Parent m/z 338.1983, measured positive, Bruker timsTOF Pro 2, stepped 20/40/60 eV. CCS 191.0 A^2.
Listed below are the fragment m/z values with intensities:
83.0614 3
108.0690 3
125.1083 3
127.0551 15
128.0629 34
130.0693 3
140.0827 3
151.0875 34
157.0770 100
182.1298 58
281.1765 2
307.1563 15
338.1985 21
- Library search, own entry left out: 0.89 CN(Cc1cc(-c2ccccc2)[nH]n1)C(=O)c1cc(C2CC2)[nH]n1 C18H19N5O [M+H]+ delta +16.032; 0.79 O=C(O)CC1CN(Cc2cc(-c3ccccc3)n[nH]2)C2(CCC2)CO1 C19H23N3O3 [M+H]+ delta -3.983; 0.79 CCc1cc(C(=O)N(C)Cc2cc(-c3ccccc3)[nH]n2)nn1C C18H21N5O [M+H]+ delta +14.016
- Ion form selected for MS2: [M+H]+
- Possible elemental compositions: C19H23N5O (+2.3 ppm), C15H28FNO6 (+2.8 ppm), C17H33Cl2NO (-8.6 ppm); 22 CHNOPSFCl formulas within 10 ppm
- Give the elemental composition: C19H23N5O
- Fragmentation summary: 307.1563 C18H19N4O+; 182.1298 C9H16N3O+; 157.0770 C10H9N2+; 151.0875 C8H11N2O+; 83.0614 C4H7N2+
- Which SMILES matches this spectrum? CC(C)c1cc(C(=O)N(C)Cc2cc(-c3ccccc3)[nH]n2)n(C)n1
